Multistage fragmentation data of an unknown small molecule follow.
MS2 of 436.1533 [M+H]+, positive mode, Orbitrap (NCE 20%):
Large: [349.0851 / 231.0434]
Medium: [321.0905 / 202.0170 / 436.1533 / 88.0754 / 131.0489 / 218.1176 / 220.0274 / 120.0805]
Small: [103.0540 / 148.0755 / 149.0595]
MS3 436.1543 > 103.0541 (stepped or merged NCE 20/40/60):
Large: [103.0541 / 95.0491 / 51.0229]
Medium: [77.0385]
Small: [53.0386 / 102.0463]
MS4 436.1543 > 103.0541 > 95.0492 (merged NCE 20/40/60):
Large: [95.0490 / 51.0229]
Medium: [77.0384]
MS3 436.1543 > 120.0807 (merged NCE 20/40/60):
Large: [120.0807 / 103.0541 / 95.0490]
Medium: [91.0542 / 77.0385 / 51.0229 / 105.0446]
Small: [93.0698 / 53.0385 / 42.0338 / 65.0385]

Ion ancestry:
C20H26N3O6S+ -(C12H19N3O6S)-> C8H7+
C20H26N3O6S+ -(C12H16N2O6S)-> C8H10N+
{"formula": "C20H25N3O6S", "smiles": "Cc1oc(C)c(S(N)(=O)=O)c1C(=O)NCC(C(=O)N1CCOCC1)c1ccccc1"}
